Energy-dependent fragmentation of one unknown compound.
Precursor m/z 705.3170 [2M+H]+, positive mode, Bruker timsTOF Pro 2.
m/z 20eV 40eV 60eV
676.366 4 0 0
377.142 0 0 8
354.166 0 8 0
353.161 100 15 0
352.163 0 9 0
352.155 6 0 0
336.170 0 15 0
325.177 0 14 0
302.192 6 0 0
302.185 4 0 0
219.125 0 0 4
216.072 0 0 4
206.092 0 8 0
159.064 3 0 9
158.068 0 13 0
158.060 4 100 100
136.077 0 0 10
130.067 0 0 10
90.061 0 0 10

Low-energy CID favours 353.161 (C19H21N4O3+), whereas high-energy CID favours 158.060 (C10H8NO+).
- Interpreted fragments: 353.161 C19H21N4O3+; 158.060 C10H8NO+; 136.077 C8H10NO+
- What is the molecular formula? C19H20N4O3
- Which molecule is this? 2-[(3aS,6aS)-3a-(5-methyl-1,3,4-oxadiazol-2-yl)-hexahydro-1H-furo[3,4-c]pyrrole-5-carbonyl]-1-methyl-1H-indole
- Structural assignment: Cc1nnc(C23COCC2CN(C(=O)c2cc4ccccc4n2C)C3)o1
